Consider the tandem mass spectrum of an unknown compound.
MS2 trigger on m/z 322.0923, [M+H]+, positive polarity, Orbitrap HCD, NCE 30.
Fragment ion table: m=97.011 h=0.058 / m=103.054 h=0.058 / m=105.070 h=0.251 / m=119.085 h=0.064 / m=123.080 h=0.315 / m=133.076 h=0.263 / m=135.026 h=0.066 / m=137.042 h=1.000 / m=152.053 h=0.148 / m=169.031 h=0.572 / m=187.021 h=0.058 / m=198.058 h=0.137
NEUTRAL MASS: 321.0857
PRECURSOR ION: C16H20NO2S2+
FRAGMENTS: 198.058 C9H12NO2S+, 169.031 C8H9O2S+, 152.053 C8H10NS+, 137.042 C8H9S+, 135.026 C8H7S+, 105.070 C8H9+, 103.054 C8H7+, 97.011 C5H5S+
FORMULA: C16H19NO2S2
SMILES: c1(S(=O)(=O)N2CCC(c3cccs3)C2)cc(C)ccc1C
